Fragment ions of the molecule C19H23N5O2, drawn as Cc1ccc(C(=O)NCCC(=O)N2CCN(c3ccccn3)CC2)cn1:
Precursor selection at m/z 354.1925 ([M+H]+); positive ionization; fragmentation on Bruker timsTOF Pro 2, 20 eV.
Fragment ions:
120.045,7 [C7H6NO+]
121.076,3 [C7H9N2+]
149.071,6 [C8H9N2O+]
164.119,78 [C9H14N3+]
191.082,33 [C10H11N2O2+]
218.129,13 [C12H16N3O+]
354.193,100 [C19H24N5O2+]
